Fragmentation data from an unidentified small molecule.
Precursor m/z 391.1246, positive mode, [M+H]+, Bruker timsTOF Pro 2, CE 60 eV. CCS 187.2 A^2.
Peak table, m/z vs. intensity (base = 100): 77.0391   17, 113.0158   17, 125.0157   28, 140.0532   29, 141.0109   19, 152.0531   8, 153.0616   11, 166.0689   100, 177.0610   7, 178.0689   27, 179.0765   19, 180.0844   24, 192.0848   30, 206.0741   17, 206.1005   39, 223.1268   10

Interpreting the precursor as [M+H]+ gives M = 391.1246 - 1.0073, i.e. 390.1173 Da.
Formula: C20H23ClN2O2S, +1.1 ppm, RDBE 10 (one of 156 candidates at 10 ppm).
Fragment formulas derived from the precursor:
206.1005 C12H16NS+, loss of C8H8ClNO2
192.0848 C11H14NS+, loss of C9H10ClNO2
180.0844 C10H14NS+, loss of C10H10ClNO2
179.0765 C10H13NS+, loss of C10H11ClNO2
178.0689 C10H12NS+, loss of C10H12ClNO2
166.0689 C9H12NS+, loss of C11H12ClNO2
141.0109 C7H6ClO+, loss of C13H18N2OS
140.0532 C7H10NS+, loss of C13H14ClNO2
125.0157 C7H6Cl+, loss of C13H18N2O2S; chlorobenzyl
Matched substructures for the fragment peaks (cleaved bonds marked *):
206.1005 *CCC(CC*)c1nc2c(s1)CCCC2
140.0532 *c1nc2c(s1)CCCC2
125.0157 *C(*)c1cccc(Cl)c1
It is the C20H23ClN2O2S compound drawn as O=C(O)C(c1cccc(Cl)c1)N1CCC(c2nc3c(s2)CCCC3)CC1.
